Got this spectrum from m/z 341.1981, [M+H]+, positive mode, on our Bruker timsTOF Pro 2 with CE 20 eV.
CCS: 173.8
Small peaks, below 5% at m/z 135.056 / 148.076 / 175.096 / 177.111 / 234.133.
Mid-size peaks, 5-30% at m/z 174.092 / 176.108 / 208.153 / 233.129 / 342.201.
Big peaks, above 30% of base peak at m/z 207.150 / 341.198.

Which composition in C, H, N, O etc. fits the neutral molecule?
C19H24N4O2
Can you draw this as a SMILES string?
CCN1CC(CN(C)C(=O)NCc2cccnc2)Oc2ccccc21
